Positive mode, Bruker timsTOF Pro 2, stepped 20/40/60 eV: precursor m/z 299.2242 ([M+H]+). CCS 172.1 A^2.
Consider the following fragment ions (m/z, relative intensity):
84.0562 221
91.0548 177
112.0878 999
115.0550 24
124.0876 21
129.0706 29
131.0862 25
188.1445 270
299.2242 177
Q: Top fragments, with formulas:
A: 188.1445 C13H18N+, 112.0878 C5H10N3+, 91.0548 C7H7+, 84.0562 C3H6N3+
Q: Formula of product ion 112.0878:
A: C5H10N3+
Q: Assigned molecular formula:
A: C18H26N4
Q: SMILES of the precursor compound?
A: CCn1c(C)nnc1CNC1CCCC1Cc1ccccc1
Q: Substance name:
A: 2-benzyl-N-[(4-ethyl-5-methyl-4H-1,2,4-triazol-3-yl)methyl]cyclopentan-1-amine
